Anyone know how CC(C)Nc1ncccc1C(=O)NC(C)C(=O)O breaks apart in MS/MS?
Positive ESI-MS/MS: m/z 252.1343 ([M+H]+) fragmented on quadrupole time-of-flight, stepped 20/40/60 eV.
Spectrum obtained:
+++ [> 30 %] at m/z 252.1347; 163.0875; 145.0770; 121.0403; 93.0452.
++ [5–30 %] at m/z 210.0881; 206.1282; 139.0507; 104.0497; 103.0292; 66.0343.
